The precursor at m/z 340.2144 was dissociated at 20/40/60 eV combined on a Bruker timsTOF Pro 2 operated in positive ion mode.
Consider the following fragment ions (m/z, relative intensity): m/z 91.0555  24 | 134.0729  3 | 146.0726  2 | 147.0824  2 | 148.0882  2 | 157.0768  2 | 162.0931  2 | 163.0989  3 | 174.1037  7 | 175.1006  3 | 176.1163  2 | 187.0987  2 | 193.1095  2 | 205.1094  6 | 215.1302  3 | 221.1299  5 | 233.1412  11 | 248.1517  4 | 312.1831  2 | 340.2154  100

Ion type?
[M+H]+
Molecular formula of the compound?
C19H25N5O
Any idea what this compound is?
4-[(3R)-3-(benzylamino)pyrrolidin-1-yl]-N,5,6-trimethylpyrimidine-2-carboxamide
SMILES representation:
CNC(=O)c1nc(C)c(C)c(N2CCC(NCc3ccccc3)C2)n1
